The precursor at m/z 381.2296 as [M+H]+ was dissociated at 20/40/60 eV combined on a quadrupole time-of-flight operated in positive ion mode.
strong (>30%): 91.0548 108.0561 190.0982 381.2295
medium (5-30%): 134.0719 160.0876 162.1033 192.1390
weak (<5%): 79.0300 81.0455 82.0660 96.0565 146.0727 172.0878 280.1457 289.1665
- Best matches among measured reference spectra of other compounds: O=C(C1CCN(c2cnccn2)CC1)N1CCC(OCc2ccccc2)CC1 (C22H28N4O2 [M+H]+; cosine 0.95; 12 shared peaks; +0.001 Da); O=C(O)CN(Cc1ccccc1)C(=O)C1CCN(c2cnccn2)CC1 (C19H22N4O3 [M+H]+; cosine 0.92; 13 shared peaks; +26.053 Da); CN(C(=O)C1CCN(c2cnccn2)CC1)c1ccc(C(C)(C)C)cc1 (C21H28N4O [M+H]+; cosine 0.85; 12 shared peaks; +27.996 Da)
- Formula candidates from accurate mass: C22H28N4O2 (+2.9 ppm), C17H34FN2O4P (-4.5 ppm), C19H32ClF3N2 (+4.5 ppm), C11H28N10O5 (-5.5 ppm), C21H32O6 (+6.4 ppm); 43 CHNOPSFCl formulas within 10 ppm
- Formula: C22H28N4O2
- Formula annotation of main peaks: 190.0982 C10H12N3O+, 108.0561 C5H6N3+, 91.0548 C7H7+
- What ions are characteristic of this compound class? 91.0548 = benzyl/tropylium
- Rings/DBs: 11
- Groups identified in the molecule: amide; benzene ring; piperidine; pyrrolidine
- Structural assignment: O=C(C1CCN(c2cnccn2)CC1)N1CCC(COCc2ccccc2)C1
